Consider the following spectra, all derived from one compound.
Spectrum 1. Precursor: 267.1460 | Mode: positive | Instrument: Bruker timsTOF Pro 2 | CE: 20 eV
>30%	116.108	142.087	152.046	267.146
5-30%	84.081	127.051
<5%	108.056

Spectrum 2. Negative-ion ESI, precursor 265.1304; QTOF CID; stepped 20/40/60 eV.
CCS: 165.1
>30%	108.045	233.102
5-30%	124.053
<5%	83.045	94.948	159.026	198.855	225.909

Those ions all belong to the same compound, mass 266.1387 from 267.1460 as [M+H]+, 266.1377 from 265.1304 as [M-H]-.
1. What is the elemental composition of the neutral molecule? C12H18N4O3
2. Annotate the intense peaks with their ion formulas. from the [M+H]+ precursor, 152.046 C6H6N3O2+, 142.087 C7H12NO2+, 127.051 C5H7N2O2+, 116.108 C6H14NO+, 84.081 C5H10N+
3. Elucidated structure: COc1nccc(NC(=O)N2CCCC(OC)C2)n1
